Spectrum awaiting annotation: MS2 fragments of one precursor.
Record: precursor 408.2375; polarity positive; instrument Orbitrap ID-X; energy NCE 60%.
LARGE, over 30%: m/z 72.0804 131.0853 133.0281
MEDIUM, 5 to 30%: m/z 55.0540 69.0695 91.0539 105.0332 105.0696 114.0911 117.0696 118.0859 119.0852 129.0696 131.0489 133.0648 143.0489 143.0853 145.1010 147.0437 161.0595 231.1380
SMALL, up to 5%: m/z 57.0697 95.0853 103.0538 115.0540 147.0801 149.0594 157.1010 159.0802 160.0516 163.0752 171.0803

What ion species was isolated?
[M+H]+
Molecular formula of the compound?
C22H33NO6
Compound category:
Organoheterocyclic compounds > Naphthofurans
Output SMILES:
O=C1OCC2(O)C1=CCC1C(C)(C)CCC(OC(=O)C(NC(C)=O)C(C)C)C12C
Name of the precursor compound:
Berkedrimane B
